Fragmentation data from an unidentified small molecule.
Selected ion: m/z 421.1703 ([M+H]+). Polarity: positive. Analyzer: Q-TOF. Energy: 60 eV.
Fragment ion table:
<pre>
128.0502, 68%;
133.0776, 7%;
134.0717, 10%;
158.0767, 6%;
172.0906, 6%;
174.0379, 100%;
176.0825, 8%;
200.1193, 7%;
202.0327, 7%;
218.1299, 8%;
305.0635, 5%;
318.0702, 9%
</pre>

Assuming [M+H]+, subtracting the adduct gives 421.1703 - 1.0073 = 420.1630 Da for the neutral.
At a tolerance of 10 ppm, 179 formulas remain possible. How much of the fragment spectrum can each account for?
C20H25FN4O3S -0.3 ppm, 94%
C15H26ClFN8OS +1.8 ppm, 97%
C13H25FN10OS2 -1.9 ppm, 91%
C23H24N4O2S +2.4 ppm, 97%
Rather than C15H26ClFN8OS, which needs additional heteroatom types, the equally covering C23H24N4O2S is selected (+2.4 ppm, RDBE 14).
Fragment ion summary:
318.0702 C18H12N3OS+, loss of C5H13NO
176.0825 C9H10N3O+, loss of C14H15NOS
174.0379 C10H8NS+, loss of C13H17N3O2
134.0717 C7H8N3+, loss of C16H17NO2S
128.0502 C9H6N+, loss of C14H19N3O2S
Our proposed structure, Cc1c(C#N)c(NC(=O)CSc2ccc3ccccc3n2)n(CC2CCCO2)c1C, matches the formula C23H24N4O2S.
